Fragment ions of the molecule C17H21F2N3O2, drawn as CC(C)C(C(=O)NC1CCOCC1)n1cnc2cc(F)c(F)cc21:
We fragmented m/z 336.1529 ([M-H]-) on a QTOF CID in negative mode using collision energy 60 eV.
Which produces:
113.015 10 C7HN2-
133.022 8
153.027 100 C7H3F2N2-
